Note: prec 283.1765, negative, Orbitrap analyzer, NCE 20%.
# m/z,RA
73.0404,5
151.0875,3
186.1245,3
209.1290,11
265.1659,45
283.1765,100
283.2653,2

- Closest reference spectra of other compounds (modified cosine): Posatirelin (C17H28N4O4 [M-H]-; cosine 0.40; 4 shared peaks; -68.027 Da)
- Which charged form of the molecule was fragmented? [M-H]-
- Identify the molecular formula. C13H24N4O3
- What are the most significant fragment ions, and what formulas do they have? 265.1659 C13H21N4O2-, 209.1290 C11H17N2O2-, 151.0875 C8H11N2O-, 73.0404 C2H5N2O-
- Compound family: Organic acids and derivatives > Carboxylic acids and derivatives > Amino acids, peptides, and analogues
- Which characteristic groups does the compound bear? amide, secondary amine, pyrrolidine
- Best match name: Melanostatin
- Propose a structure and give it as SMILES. CC(C)CC(NC(=O)C1CCCN1)C(=O)NCC(N)=O
- Which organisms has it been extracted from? Streptomyces clavifer
